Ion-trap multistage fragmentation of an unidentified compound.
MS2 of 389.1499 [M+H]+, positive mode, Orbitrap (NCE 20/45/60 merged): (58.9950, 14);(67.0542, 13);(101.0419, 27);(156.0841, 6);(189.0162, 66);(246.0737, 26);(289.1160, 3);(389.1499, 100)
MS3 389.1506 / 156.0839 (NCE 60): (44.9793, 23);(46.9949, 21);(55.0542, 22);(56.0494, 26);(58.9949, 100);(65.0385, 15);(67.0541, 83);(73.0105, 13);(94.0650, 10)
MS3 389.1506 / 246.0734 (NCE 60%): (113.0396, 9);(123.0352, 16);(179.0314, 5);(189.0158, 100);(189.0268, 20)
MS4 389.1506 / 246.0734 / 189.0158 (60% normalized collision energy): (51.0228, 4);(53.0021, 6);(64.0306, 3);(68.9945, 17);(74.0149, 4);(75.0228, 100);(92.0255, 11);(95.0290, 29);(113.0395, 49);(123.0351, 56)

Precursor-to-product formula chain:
C18H24F3N2O2S+, minus C10H10F3NO2 gives C8H14NS+
C18H24F3N2O2S+, minus C7H13NS gives C11H11F3NO2+, minus C3H7N gives C8H4F3O2+
Give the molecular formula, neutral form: C18H23F3N2O2S
Structure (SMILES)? N1(C(=O)c2ccc(OC(F)(F)F)cc2)CCCN(C2CCSCC2)CC1
